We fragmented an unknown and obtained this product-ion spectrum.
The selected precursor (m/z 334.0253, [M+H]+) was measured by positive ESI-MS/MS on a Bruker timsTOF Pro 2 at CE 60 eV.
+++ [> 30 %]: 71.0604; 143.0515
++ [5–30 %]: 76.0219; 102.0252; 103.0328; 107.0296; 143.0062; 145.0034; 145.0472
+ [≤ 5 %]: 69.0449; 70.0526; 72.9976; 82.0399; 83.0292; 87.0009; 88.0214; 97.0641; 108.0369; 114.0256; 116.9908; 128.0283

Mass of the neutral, [M+H]+ basis: 334.0253 - 1.0073 = 333.0180 Da
Of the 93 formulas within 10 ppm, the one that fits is C12H13ClFN3OS2 (+2.3 ppm, RDBE 7).
Working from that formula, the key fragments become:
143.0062 C7H5ClF+, loss of C5H9N3OS2
108.0369 C7H5F+, loss of C5H9ClN3OS2
107.0296 C7H4F+, loss of C5H10ClN3OS2
Possible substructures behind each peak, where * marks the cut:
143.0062 *Cc1c(F)cccc1Cl
108.0369 *Cc1c(*)cccc1F
107.0296 *Cc1c(*)cccc1F
Everything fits 3-{[(2-chloro-6-fluorophenyl)methanesulfinyl]methyl}-N,N-dimethyl-1,2,4-thiadiazol-5-amine, C12H13ClFN3OS2, SMILES Clc1cccc(F)c1CS(=O)Cc1nsc(N(C)C)n1.
